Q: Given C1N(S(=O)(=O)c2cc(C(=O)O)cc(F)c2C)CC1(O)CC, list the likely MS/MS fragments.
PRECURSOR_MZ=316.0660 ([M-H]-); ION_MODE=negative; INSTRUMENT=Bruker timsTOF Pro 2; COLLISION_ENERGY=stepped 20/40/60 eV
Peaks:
mz|int
89.0402|0.27
109.0463|0.70
123.0612|0.03
153.0359|0.18
173.0078|1.00
216.9981|0.55
316.0669|0.52
Ion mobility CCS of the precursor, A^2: 164.7
